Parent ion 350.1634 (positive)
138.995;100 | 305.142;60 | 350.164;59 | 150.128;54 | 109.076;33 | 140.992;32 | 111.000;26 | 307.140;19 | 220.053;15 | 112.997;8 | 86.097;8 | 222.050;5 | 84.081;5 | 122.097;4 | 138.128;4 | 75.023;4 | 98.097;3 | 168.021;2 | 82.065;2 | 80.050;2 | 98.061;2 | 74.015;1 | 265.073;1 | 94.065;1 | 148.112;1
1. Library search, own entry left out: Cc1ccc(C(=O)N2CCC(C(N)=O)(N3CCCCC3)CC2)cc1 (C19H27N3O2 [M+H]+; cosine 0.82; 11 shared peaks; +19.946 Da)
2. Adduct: [M+H]+
3. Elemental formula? C18H24ClN3O2
4. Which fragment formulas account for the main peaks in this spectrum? 305.142 C17H22ClN2O+; 150.128 C10H16N+; 138.995 C7H4ClO+; 111.000 C6H4Cl+; 109.076 C6H9N2+
5. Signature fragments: 84.081 = tetrahydropyridinium (piperidine type)
6. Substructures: amide, tertiary amine, benzene ring, piperidine, aryl chloride
7. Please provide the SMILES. C1CC(C(N)=O)(N2CCCCC2)CCN1C(=O)c1ccccc1Cl
8. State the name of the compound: 1'-(2-chlorobenzoyl)-[1,4'-bipiperidine]-4'-carboxamide
9. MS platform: Bruker timsTOF Pro 2
10. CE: stepped 20/40/60 eV
11. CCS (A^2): 180.3
